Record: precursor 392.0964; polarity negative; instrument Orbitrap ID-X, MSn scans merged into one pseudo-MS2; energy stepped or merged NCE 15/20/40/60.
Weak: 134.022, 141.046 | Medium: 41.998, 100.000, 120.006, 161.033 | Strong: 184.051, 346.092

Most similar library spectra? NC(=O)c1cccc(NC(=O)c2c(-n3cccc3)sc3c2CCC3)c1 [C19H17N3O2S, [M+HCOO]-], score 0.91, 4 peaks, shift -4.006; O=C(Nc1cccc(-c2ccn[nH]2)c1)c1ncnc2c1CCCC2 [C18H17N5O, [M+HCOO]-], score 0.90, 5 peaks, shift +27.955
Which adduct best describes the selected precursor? [M+HCOO]-
Formula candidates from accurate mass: C12H17F4NO6 (-2.9 ppm), C16H12F3N5O (-3.5 ppm), C18H15F2NO4 (+3.7 ppm); 43 CHNOPSFCl formulas within 5 ppm
Best-fit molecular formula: C16H12F3N5O
Annotate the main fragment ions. 346.092 C16H11F3N5O-; 184.051 C10H6N3O-; 161.033 C6H4F3N2-; 41.998 CNO-
Mass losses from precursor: CH2O2 (formic acid from the adduct) to 346.092
Hallmark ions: 41.998 = cyanate
Annotated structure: Cc1nc(C(=O)Nc2cccc(-c3ccn[nH]3)c2)cc(C(F)(F)F)n1
